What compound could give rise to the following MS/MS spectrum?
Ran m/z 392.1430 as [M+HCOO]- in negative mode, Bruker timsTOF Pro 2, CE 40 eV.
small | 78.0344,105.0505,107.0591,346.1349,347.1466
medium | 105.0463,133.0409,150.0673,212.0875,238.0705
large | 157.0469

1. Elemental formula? C18H19F2N3O2
2. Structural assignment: O=C(NCc1ccncc1)NC1CCCc2cc(OC(F)F)ccc21
